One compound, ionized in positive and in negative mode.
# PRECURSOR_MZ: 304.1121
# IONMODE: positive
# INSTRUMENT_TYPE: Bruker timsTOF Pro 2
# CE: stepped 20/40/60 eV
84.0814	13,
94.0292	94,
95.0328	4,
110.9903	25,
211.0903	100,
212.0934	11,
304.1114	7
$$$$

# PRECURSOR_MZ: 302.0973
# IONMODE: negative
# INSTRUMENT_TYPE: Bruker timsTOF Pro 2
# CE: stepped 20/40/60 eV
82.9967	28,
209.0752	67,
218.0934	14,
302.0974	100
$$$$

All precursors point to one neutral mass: 303.1048 from 304.1121 as [M+H]+, 303.1046 from 302.0973 as [M-H]-.
From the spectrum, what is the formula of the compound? C15H17N3O2S. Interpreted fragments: from the [M-H]- precursor, 218.0934 C11H12N3O2-; 209.0752 C10H13N2OS-; 82.9967 C4H3S-. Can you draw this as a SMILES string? O=C(NC1CCN(C(=O)c2cc[nH]c2)CC1)c1ccsc1.
